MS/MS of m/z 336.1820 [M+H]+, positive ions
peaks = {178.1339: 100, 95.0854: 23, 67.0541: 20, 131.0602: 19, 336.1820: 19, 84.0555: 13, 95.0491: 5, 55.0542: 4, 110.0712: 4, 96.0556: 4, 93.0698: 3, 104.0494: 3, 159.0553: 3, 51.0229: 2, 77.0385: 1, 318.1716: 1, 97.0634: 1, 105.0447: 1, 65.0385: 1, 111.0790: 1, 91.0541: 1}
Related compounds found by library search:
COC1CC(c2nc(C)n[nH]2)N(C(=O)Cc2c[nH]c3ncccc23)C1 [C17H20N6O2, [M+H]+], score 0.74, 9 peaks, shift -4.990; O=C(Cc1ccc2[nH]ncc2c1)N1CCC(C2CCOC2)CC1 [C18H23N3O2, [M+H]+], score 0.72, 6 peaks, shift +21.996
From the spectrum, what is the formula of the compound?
C19H21N5O
Peak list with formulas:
178.1339 C10H16N3+, 131.0602 C8H7N2+, 110.0712 C5H8N3+, 96.0556 C4H6N3+, 95.0854 C7H11+, 84.0555 C3H6N3+, 67.0541 C5H7+, 55.0542 C4H7+
Best-matching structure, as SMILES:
c1(CC(=O)Nc2cc(C3CC4CCC3C4)[nH]n2)[nH]nc2ccccc12
MS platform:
Orbitrap ID-X, MSn scans merged into one pseudo-MS2
CE:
NCE 20/30/40/60 merged
